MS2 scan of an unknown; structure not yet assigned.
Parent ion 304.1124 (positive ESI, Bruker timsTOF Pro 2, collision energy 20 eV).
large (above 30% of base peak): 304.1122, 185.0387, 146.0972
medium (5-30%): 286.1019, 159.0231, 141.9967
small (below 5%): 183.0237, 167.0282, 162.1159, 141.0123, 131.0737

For [M+H]+ the neutral molecule weighs 304.1124 - 1.0073 = 303.1051.
Formula: C15H17N3O2S, +3.2 ppm, RDBE 9 (one of 45 candidates at 10 ppm).
The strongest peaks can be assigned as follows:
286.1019 C15H16N3OS+, loss of water (H2O)
167.0282 C7H7N2OS+, loss of C8H11NO
162.1159 C10H14N2+, loss of C5H4NO2S
146.0972 C10H12N+, loss of C5H6N2O2S
141.9967 C5H4NO2S+, loss of C10H14N2
Explained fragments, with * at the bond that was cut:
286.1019 *Cc1nc(C(=O)N2CCN(C)c3ccccc3C2)cs1
162.1159 *N1CCN(C)c2ccccc2C1
146.0972 *CCN(C)c1ccccc1C*
141.9967 *C(=O)c1csc(CO)n1
Identified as CN1CCN(C(=O)c2csc(CO)n2)Cc2ccccc21 (molecular formula C15H17N3O2S).
